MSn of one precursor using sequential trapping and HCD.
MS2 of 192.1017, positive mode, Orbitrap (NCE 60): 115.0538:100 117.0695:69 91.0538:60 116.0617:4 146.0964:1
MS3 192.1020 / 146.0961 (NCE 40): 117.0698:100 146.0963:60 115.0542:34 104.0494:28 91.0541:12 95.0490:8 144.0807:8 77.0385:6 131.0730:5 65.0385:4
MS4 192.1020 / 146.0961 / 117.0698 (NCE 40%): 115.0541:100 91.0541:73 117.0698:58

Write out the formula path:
C11H14NO2+, minus CH2O2 gives C10H12N+, minus CH3N gives C9H9+
Q: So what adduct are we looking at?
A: [M+H]+
Q: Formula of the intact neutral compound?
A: C11H13NO2
Q: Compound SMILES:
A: O=C(O)CNC1Cc2ccccc2C1
